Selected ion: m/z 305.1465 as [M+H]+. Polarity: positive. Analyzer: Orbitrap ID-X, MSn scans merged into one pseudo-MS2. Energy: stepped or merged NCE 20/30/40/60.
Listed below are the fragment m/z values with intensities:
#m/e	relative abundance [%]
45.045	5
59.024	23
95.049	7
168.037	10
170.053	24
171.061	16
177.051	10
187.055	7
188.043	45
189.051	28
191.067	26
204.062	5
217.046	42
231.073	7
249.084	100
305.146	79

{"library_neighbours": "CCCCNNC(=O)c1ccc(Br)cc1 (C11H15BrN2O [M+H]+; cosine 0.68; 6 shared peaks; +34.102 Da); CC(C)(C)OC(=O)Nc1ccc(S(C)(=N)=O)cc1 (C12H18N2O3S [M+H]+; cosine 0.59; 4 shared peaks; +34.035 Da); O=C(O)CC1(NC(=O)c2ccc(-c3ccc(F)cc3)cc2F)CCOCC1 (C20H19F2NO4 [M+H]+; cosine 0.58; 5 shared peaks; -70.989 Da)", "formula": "C17H18F2N2O", "neutral_losses": "C4H8 (butene) to 249.084", "smiles": "CCCCNNC(=O)c1ccc(-c2cccc(F)c2F)cc1"}
